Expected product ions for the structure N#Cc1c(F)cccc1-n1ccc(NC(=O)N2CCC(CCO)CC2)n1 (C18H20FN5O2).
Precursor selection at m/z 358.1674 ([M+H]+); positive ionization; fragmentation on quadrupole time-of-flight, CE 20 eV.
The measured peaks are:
> 30 %: 156.1024	229.0523 | 5–30 %: 95.0856	130.1228	138.0917	358.1677 | ≤ 5 %: 96.0825	113.0963
